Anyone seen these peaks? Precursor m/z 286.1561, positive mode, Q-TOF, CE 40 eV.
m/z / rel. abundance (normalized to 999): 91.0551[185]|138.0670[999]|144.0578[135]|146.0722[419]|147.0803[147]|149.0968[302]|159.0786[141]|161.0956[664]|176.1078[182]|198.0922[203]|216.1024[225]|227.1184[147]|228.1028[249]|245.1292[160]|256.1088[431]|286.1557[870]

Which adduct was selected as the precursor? [M+H]+
Report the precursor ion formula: C16H20N3O2+
Key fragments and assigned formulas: 256.1088 C14H14N3O2+, 161.0956 C11H13O+, 138.0670 C6H8N3O+
Determine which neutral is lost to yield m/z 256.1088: C2H6
What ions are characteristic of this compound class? 91.0551 = benzyl/tropylium
Identify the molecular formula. C16H19N3O2
Any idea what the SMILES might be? Cc1nc(O)cc(N2CCc3ccc(OC)cc3CC2)n1
Title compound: 6-(7-methoxy-2,3,4,5-tetrahydro-1H-3-benzazepin-3-yl)-2-methylpyrimidin-4-ol
